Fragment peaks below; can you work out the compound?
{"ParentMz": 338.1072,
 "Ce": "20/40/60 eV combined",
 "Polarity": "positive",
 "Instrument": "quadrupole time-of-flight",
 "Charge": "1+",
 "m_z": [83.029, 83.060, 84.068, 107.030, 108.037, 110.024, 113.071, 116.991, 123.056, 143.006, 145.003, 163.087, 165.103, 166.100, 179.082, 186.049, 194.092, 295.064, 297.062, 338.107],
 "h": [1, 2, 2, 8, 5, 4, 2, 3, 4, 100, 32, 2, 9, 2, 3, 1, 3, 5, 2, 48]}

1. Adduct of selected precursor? [M+H]+
2. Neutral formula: C16H17ClFN3O2
3. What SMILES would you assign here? C(=O)(c1cc(C)on1)N1CCN(Cc2c(F)cccc2Cl)CC1
